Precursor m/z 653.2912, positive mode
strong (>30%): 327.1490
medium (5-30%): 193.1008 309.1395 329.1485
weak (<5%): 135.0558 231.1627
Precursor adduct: [2M+H]+
Neutral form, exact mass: 326.1413
Q: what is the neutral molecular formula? C14H22N4O3S
Report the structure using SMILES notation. CS(=O)(=O)NCC1CCCCN1C(=O)c1n[nH]c2c1CCC2
Which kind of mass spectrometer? Bruker timsTOF Pro 2
Energy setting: 40 eV
CCS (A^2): 239.4
